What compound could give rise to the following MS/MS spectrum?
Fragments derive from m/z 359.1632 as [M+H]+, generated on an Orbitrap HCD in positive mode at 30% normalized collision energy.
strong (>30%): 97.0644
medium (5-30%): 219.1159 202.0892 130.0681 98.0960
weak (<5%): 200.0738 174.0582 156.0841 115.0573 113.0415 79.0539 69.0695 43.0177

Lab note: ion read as [M+H]+, so M = 359.1632 - 1.0073 = 358.1559 Da.
Note: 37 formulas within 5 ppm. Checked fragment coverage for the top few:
C14H28F2N2O2S2 -0.3 ppm, 97%
C16H26N2O5S -0.9 ppm, 100%
C11H27ClN6O3S +1.5 ppm, 97%
C10H27N6O4PS +2.0 ppm, 100%
C13H27FN2O6S -4.1 ppm, 97%
Rather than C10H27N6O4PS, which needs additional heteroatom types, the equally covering C16H26N2O5S is selected (-0.9 ppm, RDBE 5).
The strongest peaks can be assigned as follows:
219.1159 C9H19N2O2S+, loss of C7H8O3
202.0892 C9H16NO2S+, loss of C7H11NO3
130.0681 C6H12NS+, loss of C10H15NO5
98.0960 C6H12N+, loss of C10H15NO5S
97.0644 C6H9O+, loss of C10H18N2O4S
Rough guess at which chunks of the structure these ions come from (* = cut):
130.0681 *CCCCSCC(*)N
97.0644 *C(=O)C1CC1(C)C
Predicted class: Organic acids and derivatives > Carboxylic acids and derivatives > Amino acids, peptides, and analogues
Conclusion: Cilastatin, C16H26N2O5S, CC1(C)CC1C(=O)NC(=CCCCCSCC(N)C(=O)O)C(=O)O.
